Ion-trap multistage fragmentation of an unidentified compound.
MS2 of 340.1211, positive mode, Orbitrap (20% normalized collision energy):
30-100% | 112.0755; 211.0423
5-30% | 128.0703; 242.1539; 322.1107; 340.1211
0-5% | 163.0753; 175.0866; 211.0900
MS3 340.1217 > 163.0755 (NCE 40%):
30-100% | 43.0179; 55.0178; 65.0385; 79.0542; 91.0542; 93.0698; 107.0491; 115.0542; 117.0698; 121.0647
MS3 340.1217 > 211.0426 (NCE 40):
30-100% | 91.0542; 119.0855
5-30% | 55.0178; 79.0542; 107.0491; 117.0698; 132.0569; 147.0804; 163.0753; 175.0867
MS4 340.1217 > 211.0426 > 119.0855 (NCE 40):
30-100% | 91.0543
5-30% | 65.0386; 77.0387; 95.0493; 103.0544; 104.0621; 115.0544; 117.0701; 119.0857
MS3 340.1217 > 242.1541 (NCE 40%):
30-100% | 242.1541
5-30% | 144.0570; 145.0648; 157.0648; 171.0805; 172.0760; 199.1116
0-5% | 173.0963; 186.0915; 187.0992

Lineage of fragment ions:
C16H22NO5S+ -(C6H11NO2)-> C10H11O3S+ -(CO3S)-> C9H11+
Which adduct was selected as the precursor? [M+H]+. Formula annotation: C16H21NO5S. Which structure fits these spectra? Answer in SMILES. C(=O)(O)C1CCN(S(=O)(=O)c2ccc3c(c2)CC(C)(C)O3)C1C.
